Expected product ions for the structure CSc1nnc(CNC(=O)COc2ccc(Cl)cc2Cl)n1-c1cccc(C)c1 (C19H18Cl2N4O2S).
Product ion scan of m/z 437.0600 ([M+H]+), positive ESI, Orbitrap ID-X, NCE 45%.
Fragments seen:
Abundant (above 30% of base peak): 218.0748,233.0857. Less abundant (5-30%): 105.0699,131.0730,145.0761,170.0715,171.0794,174.9714,191.0639,203.0513,204.0592,206.0749,212.0819,219.0825,235.1014,245.0618. Low abundance (below 5%): 118.0652,132.0809,186.1028,234.0933.
